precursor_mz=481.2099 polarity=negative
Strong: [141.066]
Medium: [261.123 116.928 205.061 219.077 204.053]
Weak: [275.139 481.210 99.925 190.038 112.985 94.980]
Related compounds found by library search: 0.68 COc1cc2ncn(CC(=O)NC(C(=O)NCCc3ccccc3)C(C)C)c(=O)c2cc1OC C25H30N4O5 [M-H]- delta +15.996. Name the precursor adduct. [M-H]-. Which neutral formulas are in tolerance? C20H33F3N4O4S (-0.6 ppm), C25H30N4O6 (+1.3 ppm), C20H39ClF4N2S2 (-1.6 ppm), C17H34F4N4O5S (-3.0 ppm), C20H32Cl2N10 (-3.5 ppm); 124 CHNOPSFCl formulas within 5 ppm. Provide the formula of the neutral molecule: C25H30N4O6. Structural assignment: COc1cc2ncn(CC(=O)NC(C(=O)NCCc3ccc(O)cc3)C(C)C)c(=O)c2cc1OC. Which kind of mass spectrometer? Orbitrap ID-X. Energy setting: NCE 30%.
